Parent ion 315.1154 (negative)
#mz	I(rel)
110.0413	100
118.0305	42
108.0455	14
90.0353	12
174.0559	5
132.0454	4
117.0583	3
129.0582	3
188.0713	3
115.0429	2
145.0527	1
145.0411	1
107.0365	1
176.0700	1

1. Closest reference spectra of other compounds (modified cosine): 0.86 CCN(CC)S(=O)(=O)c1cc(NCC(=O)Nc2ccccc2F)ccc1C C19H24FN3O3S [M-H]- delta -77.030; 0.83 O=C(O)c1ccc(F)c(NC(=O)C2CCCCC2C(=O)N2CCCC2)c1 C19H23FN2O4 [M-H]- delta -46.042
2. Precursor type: [M-H]-
3. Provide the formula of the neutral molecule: C17H17FN2O3
4. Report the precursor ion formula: C17H16FN2O3-
5. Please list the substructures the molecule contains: ester, amide, methoxy, aniline nitrogen, benzene ring, aryl fluoride
6. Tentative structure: COC(=O)c1ccc(C)c(NCC(=O)Nc2ccccc2F)c1
7. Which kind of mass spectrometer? Bruker timsTOF Pro 2
8. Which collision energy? 40 eV
9. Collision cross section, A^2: 178.8
